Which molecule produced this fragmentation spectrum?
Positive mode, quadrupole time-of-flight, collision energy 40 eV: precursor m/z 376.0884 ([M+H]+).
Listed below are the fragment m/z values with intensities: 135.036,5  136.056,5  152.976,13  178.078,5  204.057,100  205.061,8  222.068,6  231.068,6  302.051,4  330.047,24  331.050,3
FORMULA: C16H14FN5O3S
SMILES: CCOC(=O)c1csc(NC(=O)c2nc(C)n(-c3ccc(F)cc3)n2)n1
